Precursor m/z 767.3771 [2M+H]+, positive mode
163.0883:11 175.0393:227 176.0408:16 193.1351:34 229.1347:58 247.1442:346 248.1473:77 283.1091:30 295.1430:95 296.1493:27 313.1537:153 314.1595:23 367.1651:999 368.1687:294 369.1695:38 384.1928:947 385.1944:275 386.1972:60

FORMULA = C21H25N3O4
PRECURSOR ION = C42H51N6O8+
FRAGMENTS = 384.1928 C21H26N3O4+; 367.1651 C21H23N2O4+; 313.1537 C18H21N2O3+; 247.1442 C14H19N2O2+; 175.0393 C10H7O3+
GROUPS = amide; aniline nitrogen; benzene ring
SMILES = c1ccc(C(N)=O)c(OCCC(=O)Nc2ccc(NC3CCOCC3)cc2)c1
INSTRUMENT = Bruker timsTOF Pro 2
COLLISION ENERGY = 40 eV
CCS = 278.6
